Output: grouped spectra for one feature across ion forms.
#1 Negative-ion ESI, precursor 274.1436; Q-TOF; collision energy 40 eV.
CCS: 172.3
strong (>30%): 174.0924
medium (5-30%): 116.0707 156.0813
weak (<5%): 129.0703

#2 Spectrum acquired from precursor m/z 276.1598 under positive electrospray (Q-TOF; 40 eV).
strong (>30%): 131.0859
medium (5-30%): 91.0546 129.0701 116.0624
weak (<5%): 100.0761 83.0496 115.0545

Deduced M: 275.1509 from 274.1436 as [M-H]-, 275.1525 from 276.1598 as [M+H]+.
FORMULA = C16H21NO3
FRAGMENTS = from the [M-H]- precursor, 174.0924 C11H12NO-, 156.0813 C11H10N-, 129.0703 C10H9-, 116.0707 C5H10NO2-
SMILES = CC(NC(=O)C1CCc2ccccc2C1)C(C)C(=O)O
